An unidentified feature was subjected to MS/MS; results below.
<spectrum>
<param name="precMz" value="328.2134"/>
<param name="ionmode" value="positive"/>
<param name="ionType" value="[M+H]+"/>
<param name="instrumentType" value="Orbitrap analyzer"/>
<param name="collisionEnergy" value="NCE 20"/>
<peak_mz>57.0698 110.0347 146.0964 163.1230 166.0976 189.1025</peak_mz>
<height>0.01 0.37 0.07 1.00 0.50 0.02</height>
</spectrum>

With [M+H]+ as the ion type, we get M = 328.2134 - 1.0073 = 327.2061.
The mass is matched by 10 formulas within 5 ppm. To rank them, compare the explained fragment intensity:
C18H25N5O +0.7 ppm, 100%
C15H26FN5O2 -2.8 ppm, 99%
C16H30N3O2P -4.4 ppm, 99%
The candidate C18H25N5O wins on explained fragment intensity; error +0.7 ppm, RDBE 9.
Taking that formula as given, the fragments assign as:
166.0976 C8H12N3O+, loss of C10H14N2
163.1230 C10H15N2+, loss of C8H11N3O
146.0964 C10H12N+, loss of C8H14N4O
110.0347 C4H4N3O+, loss of C14H22N2
Annotated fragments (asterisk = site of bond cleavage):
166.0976 *C(=O)Nc1cnn(C(C)(C)C)c1
163.1230 *N1CCN(C)c2ccccc2C1
146.0964 *CCN(C)c1ccccc1C*
110.0347 *C(=O)Nc1cnn(*)c1
In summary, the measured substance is CN1CCN(C(=O)Nc2cnn(C(C)(C)C)c2)Cc2ccccc21, of composition C18H25N5O.
